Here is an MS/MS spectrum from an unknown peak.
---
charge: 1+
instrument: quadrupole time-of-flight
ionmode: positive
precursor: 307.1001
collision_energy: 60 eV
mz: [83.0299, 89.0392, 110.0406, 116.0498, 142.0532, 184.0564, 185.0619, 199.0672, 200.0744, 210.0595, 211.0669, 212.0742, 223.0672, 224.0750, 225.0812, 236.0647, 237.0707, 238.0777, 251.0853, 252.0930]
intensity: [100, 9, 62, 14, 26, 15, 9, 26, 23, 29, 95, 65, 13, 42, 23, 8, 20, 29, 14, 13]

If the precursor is [M+H]+, then M = 307.1001 - 1.0073 = 306.0928 Da.
Formula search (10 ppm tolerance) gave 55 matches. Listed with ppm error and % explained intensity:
C14H12F2N4O2 0.0 ppm, 89%
C15H16FN2O2P -1.7 ppm, 94%
C17H11FN4O +3.7 ppm, 99%
C9H15FN6O3S +5.8 ppm, 99%
Candidate C17H11FN4O preferred (+3.7 ppm, RDBE 14); candidates such as C9H15FN6O3S achieve the same coverage only with more heteroatom kinds.
Diagnostic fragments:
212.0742 C13H9FN2+, loss of C4H3N2O
211.0669 C13H8FN2+, loss of C4H4N2O
210.0595 C13H7FN2+, loss of C4H5N2O
200.0744 C12H9FN2+, loss of C5H3N2O
199.0672 C12H8FN2+, loss of C5H4N2O
Match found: C17H11FN4O / Fc1ccc2nc(-c3ccc(Oc4cnccn4)cc3)[nH]c2c1
